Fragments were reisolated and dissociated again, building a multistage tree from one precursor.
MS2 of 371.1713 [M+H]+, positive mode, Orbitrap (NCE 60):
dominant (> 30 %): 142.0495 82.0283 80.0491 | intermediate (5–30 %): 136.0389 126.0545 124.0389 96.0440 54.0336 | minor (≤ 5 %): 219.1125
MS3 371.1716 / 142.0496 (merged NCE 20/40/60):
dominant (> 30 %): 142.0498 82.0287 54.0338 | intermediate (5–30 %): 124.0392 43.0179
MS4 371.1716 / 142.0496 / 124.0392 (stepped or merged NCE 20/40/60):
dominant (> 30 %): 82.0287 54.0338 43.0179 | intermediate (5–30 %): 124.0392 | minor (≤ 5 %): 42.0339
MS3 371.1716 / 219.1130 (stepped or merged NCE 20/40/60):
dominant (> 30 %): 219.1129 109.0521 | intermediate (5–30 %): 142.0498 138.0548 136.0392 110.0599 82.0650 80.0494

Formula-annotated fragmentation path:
C19H23N4O4+, minus C7H8N2O2 gives C12H15N2O2+
Which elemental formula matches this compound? C19H22N4O4
Translate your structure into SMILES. Cc1nc(C(=O)N2CC3(CCN(C(=O)c4ccn(C)c(=O)c4)C3)C2)c(C)o1
